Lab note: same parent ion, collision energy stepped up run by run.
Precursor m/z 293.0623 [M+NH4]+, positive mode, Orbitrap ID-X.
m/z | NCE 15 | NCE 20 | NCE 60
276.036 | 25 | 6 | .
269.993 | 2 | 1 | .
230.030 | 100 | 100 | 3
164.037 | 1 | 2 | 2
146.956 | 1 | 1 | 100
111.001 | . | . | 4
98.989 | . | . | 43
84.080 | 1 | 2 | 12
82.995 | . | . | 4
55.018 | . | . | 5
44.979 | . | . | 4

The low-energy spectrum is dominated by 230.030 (C9H12NO2S2+), the high-energy spectrum by 146.956 (C4H3O2S2+).
1. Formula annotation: C10H13NO4S2
2. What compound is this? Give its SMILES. O=C(O)C1CCCCN1S(=O)(=O)c1cccs1
